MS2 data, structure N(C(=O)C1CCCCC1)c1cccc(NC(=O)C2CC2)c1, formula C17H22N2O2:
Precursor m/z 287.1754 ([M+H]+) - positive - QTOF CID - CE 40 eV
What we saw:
83.0861 20
92.0500 11
109.0764 100
110.0612 9
135.0557 4
149.1078 8
159.0922 2
177.1031 27
187.0874 3
219.1499 5
269.1652 6
CCS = 174.1
